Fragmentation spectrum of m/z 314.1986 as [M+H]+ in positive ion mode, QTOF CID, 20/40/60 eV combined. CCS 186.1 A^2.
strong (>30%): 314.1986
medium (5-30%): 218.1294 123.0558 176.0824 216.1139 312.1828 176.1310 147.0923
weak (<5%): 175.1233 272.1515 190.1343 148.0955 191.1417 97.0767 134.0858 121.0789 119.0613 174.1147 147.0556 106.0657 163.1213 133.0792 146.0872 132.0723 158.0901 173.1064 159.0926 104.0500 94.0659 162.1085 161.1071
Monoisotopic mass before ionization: 313.1903
Precursor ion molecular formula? C17H24N5O+
Dominant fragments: 272.1515 C14H18N5O+, 218.1294 C12H16N3O+, 216.1139 C12H14N3O+, 176.1310 C11H16N2+, 176.0824 C9H10N3O+, 175.1233 C11H15N2+, 147.0923 C9H11N2+, 123.0558 C6H7N2O+
m/z 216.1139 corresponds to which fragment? C12H14N3O+
How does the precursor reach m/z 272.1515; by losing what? C3H6
Which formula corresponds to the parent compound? C17H23N5O
How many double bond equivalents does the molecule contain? 9
Contained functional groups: amide, aniline nitrogen, pyridine, pyrrolidine, pyrazole
Can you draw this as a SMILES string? Cc1cc(CNC(=O)c2cc(C)nn2C)cc(N2CCCC2)n1
